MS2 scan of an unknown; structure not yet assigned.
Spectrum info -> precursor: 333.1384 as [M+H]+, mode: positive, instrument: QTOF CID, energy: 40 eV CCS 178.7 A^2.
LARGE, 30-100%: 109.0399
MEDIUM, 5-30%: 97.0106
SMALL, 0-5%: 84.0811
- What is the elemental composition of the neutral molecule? C16H20N4O2S
- Functional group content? amide; piperidine; thiophene; pyrazole
- What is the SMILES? Cn1cc(C(=O)NC2CCN(C(=O)Cc3cccs3)CC2)cn1
